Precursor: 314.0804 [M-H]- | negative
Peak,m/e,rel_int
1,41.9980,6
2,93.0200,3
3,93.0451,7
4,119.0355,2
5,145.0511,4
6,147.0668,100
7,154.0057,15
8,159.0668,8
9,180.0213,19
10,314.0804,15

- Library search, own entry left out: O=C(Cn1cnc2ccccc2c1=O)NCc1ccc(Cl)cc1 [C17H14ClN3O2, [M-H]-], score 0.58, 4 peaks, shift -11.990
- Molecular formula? C15H14ClN5O
- Which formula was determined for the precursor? C15H13ClN5O-
- Characteristic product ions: 41.9980 = cyanate
- Annotated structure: O=C(NCCCc1cnc2ncnn2c1)c1cccc(Cl)c1
- MS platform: Orbitrap ID-X
- Energy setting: stepped or merged NCE 20/30/60
